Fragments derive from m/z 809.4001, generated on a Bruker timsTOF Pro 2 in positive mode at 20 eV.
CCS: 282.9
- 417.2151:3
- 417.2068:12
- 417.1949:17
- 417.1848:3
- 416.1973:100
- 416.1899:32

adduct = [2M+Na]+
formula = C23H27N3O3
